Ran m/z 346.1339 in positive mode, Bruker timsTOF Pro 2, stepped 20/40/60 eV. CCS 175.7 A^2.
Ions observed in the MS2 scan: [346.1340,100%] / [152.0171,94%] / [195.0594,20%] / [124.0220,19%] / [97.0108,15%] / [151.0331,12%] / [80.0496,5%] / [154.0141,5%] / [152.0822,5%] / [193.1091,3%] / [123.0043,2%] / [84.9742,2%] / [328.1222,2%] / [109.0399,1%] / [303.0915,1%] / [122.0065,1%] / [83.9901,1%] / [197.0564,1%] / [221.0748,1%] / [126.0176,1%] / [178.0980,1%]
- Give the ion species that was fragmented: [M+H]+
- Neutral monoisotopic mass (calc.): 345.1259
- What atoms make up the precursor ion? C16H20N5O2S+
- Identify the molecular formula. C16H19N5O2S
- Deduced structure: c1cnc(N2CCN(C(=O)c3csc(C4CC4)n3)CC2)nc1OC
